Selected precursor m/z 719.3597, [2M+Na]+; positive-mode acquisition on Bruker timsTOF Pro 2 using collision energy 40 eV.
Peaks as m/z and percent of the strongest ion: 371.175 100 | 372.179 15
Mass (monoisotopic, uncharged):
348.1849
Which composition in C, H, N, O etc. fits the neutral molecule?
C19H25FN2O3
